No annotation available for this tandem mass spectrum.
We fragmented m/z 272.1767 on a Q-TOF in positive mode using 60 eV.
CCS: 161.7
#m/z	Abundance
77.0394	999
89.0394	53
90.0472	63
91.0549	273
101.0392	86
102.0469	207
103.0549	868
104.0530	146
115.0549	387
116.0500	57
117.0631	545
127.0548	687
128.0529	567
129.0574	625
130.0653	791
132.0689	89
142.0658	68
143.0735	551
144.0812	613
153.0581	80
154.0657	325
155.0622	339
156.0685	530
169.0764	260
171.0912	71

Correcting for [M+H]+, the parent compound comes out at 272.1767 - 1.0073 = 271.1694 Da.
How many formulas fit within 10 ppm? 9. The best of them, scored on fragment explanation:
C16H21N3O +3.5 ppm, 82%
C13H25N3OS -8.9 ppm, 22%
C9H18FN9 +9.2 ppm, 74%
Assigned: C16H21N3O; ppm error +3.5; rings + double bonds 8.
Can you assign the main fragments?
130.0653 C9H8N+, loss of C7H14N2O
129.0574 C9H7N+, loss of C7H15N2O
127.0548 C10H7+, loss of C6H15N3O
103.0549 C8H7+, loss of C8H15N3O
77.0394 C6H5+, loss of C10H17N3O; phenyl
Product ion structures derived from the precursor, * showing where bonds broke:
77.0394 *c1ccccc1*
The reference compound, Cc1ccn(-c2ccccc2CNC2CCOC2C)n1, has the formula C16H21N3O.
